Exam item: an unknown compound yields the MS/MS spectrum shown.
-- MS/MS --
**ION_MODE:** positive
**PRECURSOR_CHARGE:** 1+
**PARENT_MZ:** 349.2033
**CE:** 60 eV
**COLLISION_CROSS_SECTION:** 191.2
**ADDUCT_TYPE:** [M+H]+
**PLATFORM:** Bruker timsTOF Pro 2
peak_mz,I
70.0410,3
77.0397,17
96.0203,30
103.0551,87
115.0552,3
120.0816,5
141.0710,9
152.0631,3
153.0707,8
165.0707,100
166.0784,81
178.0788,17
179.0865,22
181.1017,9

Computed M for [M+H]+: 349.2033 - 1.0073 = 348.1960
Only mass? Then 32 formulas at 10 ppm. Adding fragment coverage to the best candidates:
C18H25FN4O2 -0.4 ppm, 68%
C11H25FN10S -2.3 ppm, 80%
C21H24N4O +2.9 ppm, 95%
C11H22F2N10O +4.1 ppm, 92%
C14H21FN10 +7.3 ppm, 87%
Of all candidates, C21H24N4O explains the product ions best (+2.9 ppm, RDBE 12).
What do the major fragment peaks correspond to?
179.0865 C14H11+, loss of C7H14N4O
178.0788 C14H10+, loss of C7H15N4O
166.0784 C13H10+, loss of C8H15N4O
165.0707 C13H9+, loss of C8H16N4O
103.0551 C8H7+, loss of C13H18N4O
96.0203 C3H2N3O+, loss of C18H23N
77.0397 C6H5+, loss of C15H20N4O; phenyl
Output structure C(C)(C)(C)n1cnc(C(=O)NCC(c2ccccc2)c2ccccc2)n1, formula C21H24N4O.
